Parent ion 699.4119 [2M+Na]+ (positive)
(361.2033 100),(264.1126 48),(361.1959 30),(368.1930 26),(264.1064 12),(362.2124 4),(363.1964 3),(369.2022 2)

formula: C20H26N4O
fragments: 264.1126 C16H14N3O+
rdbe: 10
smiles: O=C(NCc1nccn1CCCc1ccccc1)N1CC2CCC1C2
instrument: Bruker timsTOF Pro 2
collision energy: 60 eV
ccs: 276.1
